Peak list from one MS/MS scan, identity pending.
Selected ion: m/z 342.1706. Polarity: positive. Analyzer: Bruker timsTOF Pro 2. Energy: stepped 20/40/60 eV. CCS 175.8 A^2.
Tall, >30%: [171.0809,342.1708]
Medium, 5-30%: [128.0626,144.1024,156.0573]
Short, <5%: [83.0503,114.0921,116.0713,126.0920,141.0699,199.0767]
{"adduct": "[M+H]+", "formula": "C20H23NO4", "smiles": "COc1ccc2cccc(CC(=O)N3CCOCC34CCOC4)c2c1", "name": "1-{2,9-dioxa-6-azaspiro[4.5]decan-6-yl}-2-(7-methoxynaphthalen-1-yl)ethan-1-one"}
